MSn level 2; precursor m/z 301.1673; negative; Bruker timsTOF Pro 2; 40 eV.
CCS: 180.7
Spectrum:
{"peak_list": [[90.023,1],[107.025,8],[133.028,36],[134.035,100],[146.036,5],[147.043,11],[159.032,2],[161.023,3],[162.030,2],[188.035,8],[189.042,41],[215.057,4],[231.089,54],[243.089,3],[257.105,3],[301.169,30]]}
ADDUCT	[M-H]-
FRAGMENTS	231.089 C11H11N4O2-, 189.042 C8H5N4O2-, 134.035 C6H4N3O-
FORMULA	C16H22N4O2
SMILES	O=C(c1ccc2[nH]c(=O)[nH]c2n1)N1CC(C(C)C)C1C(C)C
